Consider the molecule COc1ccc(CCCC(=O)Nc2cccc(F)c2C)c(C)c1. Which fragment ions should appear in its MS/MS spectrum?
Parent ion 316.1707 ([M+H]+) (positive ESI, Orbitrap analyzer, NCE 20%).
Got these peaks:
MAJOR:
191.107 194.098
MODERATE:
173.096
MINOR:
152.050 316.172
